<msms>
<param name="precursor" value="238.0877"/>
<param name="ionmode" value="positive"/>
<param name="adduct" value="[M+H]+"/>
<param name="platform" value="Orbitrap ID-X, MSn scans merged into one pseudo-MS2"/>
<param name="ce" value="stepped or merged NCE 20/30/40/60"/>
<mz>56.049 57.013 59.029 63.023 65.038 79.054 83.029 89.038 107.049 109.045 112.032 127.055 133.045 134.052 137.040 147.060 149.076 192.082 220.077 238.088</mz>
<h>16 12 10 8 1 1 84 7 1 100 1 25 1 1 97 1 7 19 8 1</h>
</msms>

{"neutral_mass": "237.0801", "precursor_ion": "C12H13FNO3+", "diagnostic_ions": "109.045 = fluorobenzyl", "formula": "C12H12FNO3", "smiles": "Cc1cc(F)cc(C(=O)NC2(C(=O)O)CC2)c1"}
